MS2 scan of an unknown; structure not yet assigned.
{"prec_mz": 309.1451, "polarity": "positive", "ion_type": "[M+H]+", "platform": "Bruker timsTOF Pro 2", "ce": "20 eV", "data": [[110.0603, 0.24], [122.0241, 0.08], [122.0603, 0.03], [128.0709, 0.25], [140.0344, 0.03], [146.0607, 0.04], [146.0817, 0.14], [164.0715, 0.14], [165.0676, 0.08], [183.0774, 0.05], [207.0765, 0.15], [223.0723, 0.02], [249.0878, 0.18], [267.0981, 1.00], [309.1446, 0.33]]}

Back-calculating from [M+H]+, 309.1451 - 1.0073 yields a neutral mass of 308.1378 Da.
Neutral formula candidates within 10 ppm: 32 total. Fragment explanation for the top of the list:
C15H20N2O5 +2.0 ppm, 97%
C13H22F2N2O2S +2.7 ppm, 81%
C10H21ClN6O3 +4.7 ppm, 85%
C9H21N6O4P +5.3 ppm, 90%
C15H20N2O5 is favoured by the fragmentation data (+2.0 ppm; RDBE 7).
Here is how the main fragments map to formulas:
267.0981 C12H15N2O5+, loss of propene (C3H6)
249.0878 C12H13N2O4+, loss of C3H8O
207.0765 C10H11N2O3+, loss of C5H10O2
165.0676 C8H9N2O2+, loss of C7H12O3
164.0715 C9H10NO2+, loss of C6H11NO3
146.0817 C6H12NO3+, loss of C9H9NO2
128.0709 C6H10NO2+, loss of C9H11NO3
122.0241 C6H4NO2+, loss of C9H17NO3
110.0603 C6H8NO+, loss of C9H13NO4
Putative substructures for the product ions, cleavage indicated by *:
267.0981 *Oc1cccnc1C(=O)N1CCOC(CC(=O)O)C1
249.0878 *c1cccnc1C(=O)N1CCOC(CC(=O)O)C1
207.0765 *Oc1cccnc1C(=O)N1CCOC(*)C1
164.0715 *C(=O)c1ncccc1OC(C)C
Candidate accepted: CC(C)Oc1cccnc1C(=O)N1CCOC(CC(=O)O)C1, C15H20N2O5.
